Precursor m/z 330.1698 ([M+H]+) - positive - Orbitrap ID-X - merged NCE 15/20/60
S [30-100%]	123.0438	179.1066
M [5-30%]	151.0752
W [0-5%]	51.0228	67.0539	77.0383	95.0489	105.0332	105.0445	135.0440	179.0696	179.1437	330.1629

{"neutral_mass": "329.1627", "fragments": "179.1066 C11H15O2+; 151.0752 C9H11O2+; 135.0440 C8H7O2+; 123.0438 C7H7O2+", "formula": "C19H23NO4", "smiles": "O1COc2ccc(CNCc3ccc(OCC)c(OCC)c3)cc21", "name": "1-(1,3-benzodioxol-5-yl)-N-(3,4-diethoxybenzyl)methanamine"}
